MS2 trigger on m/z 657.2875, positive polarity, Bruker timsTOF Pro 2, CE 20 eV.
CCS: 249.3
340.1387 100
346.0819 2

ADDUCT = [2M+Na]+
NEUTRAL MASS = 317.1488
FORMULA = C15H19N5O3
FRAGMENTS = 340.1387 C15H19N5NaO3+
